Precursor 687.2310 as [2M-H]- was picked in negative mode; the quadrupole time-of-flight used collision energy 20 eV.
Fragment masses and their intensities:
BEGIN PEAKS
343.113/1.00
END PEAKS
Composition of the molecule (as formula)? C18H20N2O3S. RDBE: 10.
